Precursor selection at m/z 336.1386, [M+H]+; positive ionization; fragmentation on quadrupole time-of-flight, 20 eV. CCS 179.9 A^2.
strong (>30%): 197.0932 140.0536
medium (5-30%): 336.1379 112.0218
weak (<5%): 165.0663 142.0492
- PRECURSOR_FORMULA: C16H22N3O3S+
- Deduce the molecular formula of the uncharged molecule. C16H21N3O3S
- Which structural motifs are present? ester; methoxy; urea; thiazole
- Name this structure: methyl 4-(2-cyclobutyl-1,3-thiazol-5-yl)-1,3,6-trimethyl-2-oxo-1,2,3,4-tetrahydropyrimidine-5-carboxylate
- Candidate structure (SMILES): N1(C)C(=O)N(C)C(C)=C(C(=O)OC)C1c1cnc(C2CCC2)s1
